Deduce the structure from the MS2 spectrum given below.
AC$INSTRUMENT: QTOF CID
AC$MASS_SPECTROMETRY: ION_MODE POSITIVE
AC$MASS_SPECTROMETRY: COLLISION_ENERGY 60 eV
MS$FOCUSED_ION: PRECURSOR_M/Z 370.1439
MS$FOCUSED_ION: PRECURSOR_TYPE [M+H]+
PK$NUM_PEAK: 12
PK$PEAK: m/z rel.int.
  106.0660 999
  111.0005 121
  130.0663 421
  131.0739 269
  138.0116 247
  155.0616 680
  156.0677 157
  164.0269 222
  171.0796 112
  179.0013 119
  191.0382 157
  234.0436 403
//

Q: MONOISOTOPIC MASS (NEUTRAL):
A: 369.1356
Q: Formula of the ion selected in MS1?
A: C19H21ClN5O+
Q: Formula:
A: C19H20ClN5O
Q: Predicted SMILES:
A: c1ccnc(C(C)N(C)C(=O)Nc2nn(-c3ccccc3Cl)cc2C)c1
